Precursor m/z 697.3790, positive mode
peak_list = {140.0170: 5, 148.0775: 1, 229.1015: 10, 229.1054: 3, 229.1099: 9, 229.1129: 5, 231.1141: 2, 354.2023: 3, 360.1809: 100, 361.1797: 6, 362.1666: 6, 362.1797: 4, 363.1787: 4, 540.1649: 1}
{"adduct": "[2M+Na]+", "formula": "C16H27N5OS", "groups": "urea, thioether", "smiles": "CC1CN(C(=O)NC(c2nnc3n2CCC3)C(C)C)CC(C)S1", "name": "2,6-dimethyl-N-(2-methyl-1-{5H,6H,7H-pyrrolo[2,1-c][1,2,4]triazol-3-yl}propyl)thiomorpholine-4-carboxamide", "instrument": "Bruker timsTOF Pro 2", "collision_energy": "stepped 20/40/60 eV", "ccs": "262.4"}
